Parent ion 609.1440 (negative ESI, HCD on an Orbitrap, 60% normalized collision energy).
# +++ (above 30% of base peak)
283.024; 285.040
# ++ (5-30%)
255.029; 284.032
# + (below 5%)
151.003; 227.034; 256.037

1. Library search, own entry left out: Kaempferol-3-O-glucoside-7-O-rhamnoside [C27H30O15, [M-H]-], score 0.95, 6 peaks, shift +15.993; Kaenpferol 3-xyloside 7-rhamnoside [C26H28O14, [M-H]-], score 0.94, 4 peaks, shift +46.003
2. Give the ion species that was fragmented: [M-H]-
3. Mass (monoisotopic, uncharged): 610.1534
4. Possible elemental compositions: C28H22F4N8O2S (-1.6 ppm), C20H38ClF3O11S2 (+2.7 ppm), C27H30O16 (-3.5 ppm), C27H21F3N8O6 (-3.8 ppm), C20H30N6O14S (-4.6 ppm); 507 CHNOPSFCl formulas within 5 ppm
5. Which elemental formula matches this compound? C27H30O16
6. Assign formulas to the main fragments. 285.040 C15H9O6-; 284.032 C15H8O6-; 283.024 C15H7O6-; 255.029 C14H7O5-
7. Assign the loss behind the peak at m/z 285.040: C12H20O10
8. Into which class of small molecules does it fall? Flavonoids
9. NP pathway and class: Shikimates and Phenylpropanoids; Flavonoids
10. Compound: Kaempferol 3,7-diglucoside
11. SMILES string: O=c1c(OC2OC(CO)C(O)C(O)C2O)c(-c2ccc(O)cc2)oc2cc(OC3OC(CO)C(O)C(O)C3O)cc(O)c12
12. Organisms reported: Vicia faba, Trigonella foenum-graecum, Wisteria floribunda, Vicia sepium and 10 more
